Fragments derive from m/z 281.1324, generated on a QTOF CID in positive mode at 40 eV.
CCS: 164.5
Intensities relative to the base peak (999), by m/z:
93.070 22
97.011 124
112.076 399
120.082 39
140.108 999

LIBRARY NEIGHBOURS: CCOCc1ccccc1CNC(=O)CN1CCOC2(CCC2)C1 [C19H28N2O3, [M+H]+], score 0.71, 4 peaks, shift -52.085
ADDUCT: [M+H]+
FORMULA: C14H20N2O2S
SMILES: C1CCC1(C(=O)NCc1cccs1)N1CCOCC1
